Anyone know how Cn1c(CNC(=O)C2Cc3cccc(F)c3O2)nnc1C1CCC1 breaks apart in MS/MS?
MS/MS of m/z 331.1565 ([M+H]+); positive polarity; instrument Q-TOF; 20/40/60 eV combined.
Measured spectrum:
      Mass    int (%) Annotation
   109.045         16     C7H6F+
   110.072         25    C5H8N3+
   122.072         58    C6H8N3+
   139.098         16   C6H11N4+
   150.103         23   C8H12N3+
   167.130         16
   303.125         14 C15H16FN4O2+
   331.157        100 C17H20FN4O2+
Collision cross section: 179.5
